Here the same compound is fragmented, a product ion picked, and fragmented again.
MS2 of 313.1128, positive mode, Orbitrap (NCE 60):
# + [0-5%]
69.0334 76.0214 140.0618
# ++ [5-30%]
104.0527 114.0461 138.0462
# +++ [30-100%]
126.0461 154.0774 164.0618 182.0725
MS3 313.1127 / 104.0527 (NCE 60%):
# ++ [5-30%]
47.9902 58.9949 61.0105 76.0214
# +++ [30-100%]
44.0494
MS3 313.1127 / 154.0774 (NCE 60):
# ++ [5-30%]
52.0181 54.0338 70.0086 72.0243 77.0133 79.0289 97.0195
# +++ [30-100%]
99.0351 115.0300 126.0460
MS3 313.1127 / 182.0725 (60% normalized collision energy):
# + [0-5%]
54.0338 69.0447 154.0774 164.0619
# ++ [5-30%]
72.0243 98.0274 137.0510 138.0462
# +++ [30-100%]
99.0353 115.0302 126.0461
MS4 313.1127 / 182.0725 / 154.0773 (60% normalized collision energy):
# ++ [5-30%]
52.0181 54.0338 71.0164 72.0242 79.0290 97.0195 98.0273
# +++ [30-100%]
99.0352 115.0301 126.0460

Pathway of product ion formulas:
C13H18FN4O2S+, minus C9H8FN3O2 gives C4H10NS+
C13H18FN4O2S+, minus C6H9NO2S gives C7H9FN3+
C13H18FN4O2S+, minus C5H9NOS gives C8H9FN3O+, minus CO gives C7H9FN3+
1. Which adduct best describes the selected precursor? [M+H]+
2. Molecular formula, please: C13H17FN4O2S
3. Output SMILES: O=C(C1CN(c2ncc(F)cn2)CCO1)N1CCSCC1
